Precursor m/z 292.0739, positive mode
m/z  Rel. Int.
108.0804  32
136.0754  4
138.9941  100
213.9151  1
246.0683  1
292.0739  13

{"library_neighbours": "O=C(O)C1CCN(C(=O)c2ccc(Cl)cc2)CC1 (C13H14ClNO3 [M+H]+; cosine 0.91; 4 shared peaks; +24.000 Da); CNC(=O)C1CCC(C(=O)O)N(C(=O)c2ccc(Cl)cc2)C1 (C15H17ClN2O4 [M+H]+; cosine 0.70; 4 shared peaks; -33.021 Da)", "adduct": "[M+H]+", "neutral_mass": "291.0662", "formula": "C15H14ClNO3", "fragments": "138.9941 C7H4ClO+; 136.0754 C8H10NO+; 108.0804 C7H10N+", "smiles": "Cc1cc(CC(=O)O)n(C)c1C(=O)c1ccc(Cl)cc1", "name": "zomepirac", "instrument": "Orbitrap ID-X", "collision_energy": "15% (normalized)"}
